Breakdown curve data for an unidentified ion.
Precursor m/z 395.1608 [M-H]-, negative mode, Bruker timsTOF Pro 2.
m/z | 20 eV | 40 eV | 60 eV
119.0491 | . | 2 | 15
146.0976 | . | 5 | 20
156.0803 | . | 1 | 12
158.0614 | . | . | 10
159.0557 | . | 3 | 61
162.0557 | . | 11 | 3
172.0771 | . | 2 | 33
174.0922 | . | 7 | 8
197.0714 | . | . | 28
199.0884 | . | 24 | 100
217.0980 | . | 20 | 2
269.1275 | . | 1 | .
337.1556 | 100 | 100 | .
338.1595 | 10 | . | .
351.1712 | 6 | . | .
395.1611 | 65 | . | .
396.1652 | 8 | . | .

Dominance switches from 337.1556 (C20H21N2O3-) to 199.0884 (C12H11N2O-) across the collision energy range.
1. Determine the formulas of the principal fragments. 337.1556 C20H21N2O3-; 217.0980 C12H13N2O2-; 199.0884 C12H11N2O-; 197.0714 C12H9N2O-; 172.0771 C11H10NO-; 162.0557 C9H8NO2-; 159.0557 C9H7N2O-; 146.0976 C10H12N-
2. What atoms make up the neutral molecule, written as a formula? C22H24N2O5
3. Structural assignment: Cc1ccc(N2CCCC2=O)c(C(=O)NCCc2ccc(OCC(=O)O)cc2)c1
4. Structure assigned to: 2-[4-(2-{[5-methyl-2-(2-oxopyrrolidin-1-yl)phenyl]formamido}ethyl)phenoxy]acetic acid
